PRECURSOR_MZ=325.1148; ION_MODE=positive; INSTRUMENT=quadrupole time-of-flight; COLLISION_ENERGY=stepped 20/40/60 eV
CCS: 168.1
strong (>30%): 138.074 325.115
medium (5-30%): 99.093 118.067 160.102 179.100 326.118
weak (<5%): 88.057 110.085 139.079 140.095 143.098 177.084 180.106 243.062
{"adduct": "[M+H]+", "neutral_mass": "324.1068", "formula": "C11H18F2N4O3S", "rdbe": "4", "smiles": "Cn1nccc1S(=O)(=O)N1CCN(CC(F)(F)CO)CC1"}
